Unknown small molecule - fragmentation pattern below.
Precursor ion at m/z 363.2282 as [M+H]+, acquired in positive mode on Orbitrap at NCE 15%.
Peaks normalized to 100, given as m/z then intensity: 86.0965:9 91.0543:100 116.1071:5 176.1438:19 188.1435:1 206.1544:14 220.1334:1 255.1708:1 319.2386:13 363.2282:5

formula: C20H30N2O4
smiles: CCC(C)C(NC(=O)OCc1ccccc1)C(=O)NC(C=O)CC(C)C
name: Z-Ile-Leu-aldehyde
